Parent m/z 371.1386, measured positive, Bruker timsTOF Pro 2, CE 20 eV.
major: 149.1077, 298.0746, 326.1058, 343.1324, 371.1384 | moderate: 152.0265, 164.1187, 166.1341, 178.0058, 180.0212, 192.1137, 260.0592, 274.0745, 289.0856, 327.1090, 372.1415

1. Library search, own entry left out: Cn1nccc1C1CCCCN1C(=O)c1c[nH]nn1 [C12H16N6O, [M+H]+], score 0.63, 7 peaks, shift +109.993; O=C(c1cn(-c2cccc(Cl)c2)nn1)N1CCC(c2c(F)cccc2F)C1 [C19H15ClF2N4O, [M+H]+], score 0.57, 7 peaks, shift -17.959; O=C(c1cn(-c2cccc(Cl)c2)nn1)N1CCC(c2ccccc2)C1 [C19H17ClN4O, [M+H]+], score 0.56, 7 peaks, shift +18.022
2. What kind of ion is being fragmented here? [M+H]+
3. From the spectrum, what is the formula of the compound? C18H19ClN6O
4. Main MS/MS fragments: 289.0856 C14H14ClN4O+, 260.0592 C13H11ClN3O+, 192.1137 C10H14N3O+, 164.1187 C9H14N3+, 149.1077 C9H13N2+
5. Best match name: 1-[1-(2-chlorophenyl)-1H-1,2,3-triazole-4-carbonyl]-2-(1-methyl-1H-pyrazol-5-yl)piperidine
6. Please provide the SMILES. c1(-n2cc(C(=O)N3CCCCC3c3ccnn3C)nn2)ccccc1Cl
